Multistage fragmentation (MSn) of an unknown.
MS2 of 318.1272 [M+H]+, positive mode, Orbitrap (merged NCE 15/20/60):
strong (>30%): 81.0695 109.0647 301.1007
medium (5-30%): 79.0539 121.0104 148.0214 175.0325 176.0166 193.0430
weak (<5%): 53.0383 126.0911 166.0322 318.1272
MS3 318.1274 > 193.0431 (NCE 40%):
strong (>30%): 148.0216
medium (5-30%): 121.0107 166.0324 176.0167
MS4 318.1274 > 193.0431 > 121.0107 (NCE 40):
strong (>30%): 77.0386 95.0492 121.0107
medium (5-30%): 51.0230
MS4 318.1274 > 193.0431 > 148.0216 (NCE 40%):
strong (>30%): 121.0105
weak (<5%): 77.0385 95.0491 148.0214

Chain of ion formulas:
C16H20N3O2S+ -(C7H11NO)-> C9H9N2OS+ -(CH3NO)-> C8H6NS+
Q: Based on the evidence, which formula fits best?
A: C16H19N3O2S
Q: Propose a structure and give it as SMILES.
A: NC(=O)C1CCCCC1NC(=O)Cc1nsc2ccccc12
